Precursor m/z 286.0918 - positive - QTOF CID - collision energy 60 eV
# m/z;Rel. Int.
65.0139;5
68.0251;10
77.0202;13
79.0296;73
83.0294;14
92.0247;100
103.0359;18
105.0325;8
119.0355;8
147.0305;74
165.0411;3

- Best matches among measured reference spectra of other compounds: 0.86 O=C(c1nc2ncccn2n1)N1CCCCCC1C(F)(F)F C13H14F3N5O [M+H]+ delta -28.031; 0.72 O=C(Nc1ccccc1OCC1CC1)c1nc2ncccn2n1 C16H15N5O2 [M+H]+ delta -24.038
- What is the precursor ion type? [M+H]+
- Exact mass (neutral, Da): 285.0837
- What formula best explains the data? C11H10F3N5O
- Which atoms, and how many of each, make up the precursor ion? C11H11F3N5O+
- Major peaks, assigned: 147.0305 C6H3N4O+; 119.0355 C5H3N4+; 103.0359 C5H5F2+; 83.0294 C5H4F+; 77.0202 C3H3F2+
- Top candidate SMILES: O=C(c1nc2ncccn2n1)N1CCC(C(F)(F)F)C1
